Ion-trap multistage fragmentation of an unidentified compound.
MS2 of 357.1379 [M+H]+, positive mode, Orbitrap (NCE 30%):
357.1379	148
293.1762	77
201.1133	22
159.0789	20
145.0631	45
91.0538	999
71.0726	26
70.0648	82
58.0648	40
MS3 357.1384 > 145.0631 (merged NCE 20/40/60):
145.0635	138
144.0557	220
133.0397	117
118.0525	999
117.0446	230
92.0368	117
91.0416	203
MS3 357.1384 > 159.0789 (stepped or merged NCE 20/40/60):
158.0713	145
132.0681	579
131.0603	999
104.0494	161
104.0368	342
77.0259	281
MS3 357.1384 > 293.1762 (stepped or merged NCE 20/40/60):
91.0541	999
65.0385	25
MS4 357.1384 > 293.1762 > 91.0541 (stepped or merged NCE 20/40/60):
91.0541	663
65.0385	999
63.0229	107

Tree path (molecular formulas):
C18H21N4O2S+ -(C10H14NO2S)-> C8H7N3+
C18H21N4O2S+ -(C9H12NO2S)-> C9H9N3+
1. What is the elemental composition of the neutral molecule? C18H20N4O2S
2. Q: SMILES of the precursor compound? CN(C1CCN(c2ccc(C#N)nc2)C1)S(=O)(=O)Cc1ccccc1
3. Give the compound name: N-[1-(6-cyanopyridin-3-yl)pyrrolidin-3-yl]-N-methyl-1-phenylmethanesulfonamide
